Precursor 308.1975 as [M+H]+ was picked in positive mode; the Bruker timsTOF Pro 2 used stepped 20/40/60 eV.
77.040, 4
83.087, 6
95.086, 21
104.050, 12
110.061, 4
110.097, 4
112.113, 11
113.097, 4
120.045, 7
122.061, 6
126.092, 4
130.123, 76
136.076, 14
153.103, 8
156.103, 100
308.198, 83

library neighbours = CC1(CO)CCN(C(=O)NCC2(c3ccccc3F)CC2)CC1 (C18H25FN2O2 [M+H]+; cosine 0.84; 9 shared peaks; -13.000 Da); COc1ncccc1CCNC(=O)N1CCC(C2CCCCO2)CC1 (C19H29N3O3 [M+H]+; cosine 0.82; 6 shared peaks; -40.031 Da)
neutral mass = 307.1896
formula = C16H25N3O3
fragments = 156.103 C8H14NO2+, 130.123 C7H16NO+, 95.086 C7H11+
smiles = COc1ncccc1CCNC(=O)N1CC(C)C(C)(CO)C1
name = 3-(hydroxymethyl)-N-[2-(2-methoxypyridin-3-yl)ethyl]-3,4-dimethylpyrrolidine-1-carboxamide
